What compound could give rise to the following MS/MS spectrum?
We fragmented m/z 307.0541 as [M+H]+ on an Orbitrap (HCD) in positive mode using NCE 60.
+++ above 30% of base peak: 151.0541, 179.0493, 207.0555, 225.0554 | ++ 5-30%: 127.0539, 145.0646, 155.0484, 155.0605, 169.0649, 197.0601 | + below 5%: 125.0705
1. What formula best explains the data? C17H10N2O2S
2. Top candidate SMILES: c12cccc(C(=O)Nc3nccs3)c1C(=O)c1ccccc1-2
